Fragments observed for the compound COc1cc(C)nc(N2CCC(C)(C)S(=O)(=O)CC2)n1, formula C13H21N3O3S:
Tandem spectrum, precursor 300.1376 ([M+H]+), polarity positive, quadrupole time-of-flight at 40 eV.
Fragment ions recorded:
strong (>30%): 179.1051 178.0978 164.0822 152.0821 124.0637
medium (5-30%): 244.0756 220.1451 167.1057 166.0982 139.0763 138.0721 123.0556
weak (<5%): 232.0758 206.1288 196.0548 192.1136 151.0870 96.0449
CCS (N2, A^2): 165.5
